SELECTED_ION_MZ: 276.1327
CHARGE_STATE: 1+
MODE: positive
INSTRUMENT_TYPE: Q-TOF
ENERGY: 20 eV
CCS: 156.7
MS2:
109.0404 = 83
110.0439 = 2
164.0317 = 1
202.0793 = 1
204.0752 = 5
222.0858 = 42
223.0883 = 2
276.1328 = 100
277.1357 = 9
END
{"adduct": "[M+H]+", "neutral_mass": "275.1245", "formula": "C12H16F3N3O", "rdbe": "5", "smiles": "Cn1cc(C(=O)N(CCC(F)(F)F)CC2CC2)cn1"}
